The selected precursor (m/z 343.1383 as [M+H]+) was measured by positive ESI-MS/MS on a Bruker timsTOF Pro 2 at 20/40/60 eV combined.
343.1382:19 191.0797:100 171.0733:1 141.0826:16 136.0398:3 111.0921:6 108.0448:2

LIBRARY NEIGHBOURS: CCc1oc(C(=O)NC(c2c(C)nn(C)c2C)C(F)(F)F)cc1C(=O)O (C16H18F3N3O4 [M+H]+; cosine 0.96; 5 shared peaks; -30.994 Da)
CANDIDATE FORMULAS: C15H17F3N4O2 (+1.9 ppm), C20H20ClFN2 (+3.3 ppm), C10H18N10O2S (-7.2 ppm), C14H19FN4O5 (-8.5 ppm); 69 CHNOPSFCl formulas within 10 ppm
FORMULA: C15H17F3N4O2
FRAGMENTS: 191.0797 C8H10F3N2+, 111.0921 C6H11N2+
GROUPS: amide, pyrazole, trifluoromethyl
SMILES: Cc1nn(C)c(C)c1C(NC(=O)c1ncoc1C1CC1)C(F)(F)F
